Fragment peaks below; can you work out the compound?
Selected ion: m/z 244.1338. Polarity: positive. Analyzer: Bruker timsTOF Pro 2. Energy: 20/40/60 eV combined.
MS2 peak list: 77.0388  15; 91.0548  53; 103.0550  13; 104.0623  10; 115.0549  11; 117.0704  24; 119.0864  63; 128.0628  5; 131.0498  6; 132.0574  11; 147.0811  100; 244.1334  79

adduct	[M+H-NH3]+
neutral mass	260.1525
precursor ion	C15H18NO2+
fragments	147.0811 C10H11O+; 119.0864 C9H11+; 91.0548 C7H7+
diagnostic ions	91.0548 = benzyl/tropylium, 77.0388 = phenyl
formula	C15H20N2O2
rdbe	7
groups	amide, primary amine, benzene ring
smiles	Cc1cccc2c1CC(NC(=O)C1CC(N)C1)CO2
